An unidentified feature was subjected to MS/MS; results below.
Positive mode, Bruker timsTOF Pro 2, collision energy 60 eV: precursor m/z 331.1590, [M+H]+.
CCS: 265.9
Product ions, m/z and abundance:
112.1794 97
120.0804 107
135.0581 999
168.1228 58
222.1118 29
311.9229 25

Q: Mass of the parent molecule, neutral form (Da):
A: 330.1514
Q: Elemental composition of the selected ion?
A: C17H23N4OS+
Q: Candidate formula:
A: C17H22N4OS
Q: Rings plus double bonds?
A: 9
Q: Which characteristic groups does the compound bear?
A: urea, pyridine, thiazole
Q: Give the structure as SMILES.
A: Cc1nc2c(s1)CCCC2CN(C)C(=O)Nc1cnccc1C
Q: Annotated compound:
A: 3-methyl-3-[(2-methyl-4,5,6,7-tetrahydro-1,3-benzothiazol-4-yl)methyl]-1-(4-methylpyridin-3-yl)urea
